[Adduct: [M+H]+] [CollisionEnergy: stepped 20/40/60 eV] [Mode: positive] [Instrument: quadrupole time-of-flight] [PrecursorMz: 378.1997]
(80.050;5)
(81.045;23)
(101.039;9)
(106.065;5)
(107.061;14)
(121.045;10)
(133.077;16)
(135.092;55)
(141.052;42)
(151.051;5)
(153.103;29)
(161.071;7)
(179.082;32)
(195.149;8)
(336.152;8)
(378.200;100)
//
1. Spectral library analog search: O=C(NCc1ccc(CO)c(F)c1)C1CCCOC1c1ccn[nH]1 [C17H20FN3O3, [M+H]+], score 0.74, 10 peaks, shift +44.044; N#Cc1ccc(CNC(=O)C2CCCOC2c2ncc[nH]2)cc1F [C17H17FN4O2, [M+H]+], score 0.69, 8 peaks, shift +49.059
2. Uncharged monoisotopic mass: 377.1915
3. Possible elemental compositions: C20H25F2N3O2 (+2.5 ppm), C14H28ClN7O3 (-4.8 ppm), C22H32ClNS (-5.2 ppm), C15H25F6N3O (+5.9 ppm), C14H30F3N3O3S (-9.5 ppm); 58 CHNOPSFCl formulas within 10 ppm
4. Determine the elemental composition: C20H25F2N3O2
5. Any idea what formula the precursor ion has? C20H26F2N3O2+
6. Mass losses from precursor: C3H6 (propene) to 336.152
7. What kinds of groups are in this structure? amide; benzene ring; pyrazole; aryl fluoride
8. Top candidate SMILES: CC(NC(=O)C1CCCOC1c1ccnn1C(C)C)c1ccc(F)cc1F
